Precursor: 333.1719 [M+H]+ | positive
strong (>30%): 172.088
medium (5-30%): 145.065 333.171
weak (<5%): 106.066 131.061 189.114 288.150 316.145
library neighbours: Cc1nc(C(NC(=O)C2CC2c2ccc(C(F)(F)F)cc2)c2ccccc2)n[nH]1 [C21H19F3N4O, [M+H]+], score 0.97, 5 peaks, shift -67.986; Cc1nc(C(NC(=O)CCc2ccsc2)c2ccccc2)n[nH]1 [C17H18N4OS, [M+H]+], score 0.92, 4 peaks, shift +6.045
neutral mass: 332.1637
formula: C20H20N4O
fragments: 316.145 C20H18N3O+; 172.088 C10H10N3+; 145.065 C10H9O+
rdbe: 13
groups: amide, benzene ring
smiles: c1(C(NC(=O)C2CC2c2ccccc2)c2ccccc2)n[nH]c(C)n1
instrument: Bruker timsTOF Pro 2
collision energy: 20 eV
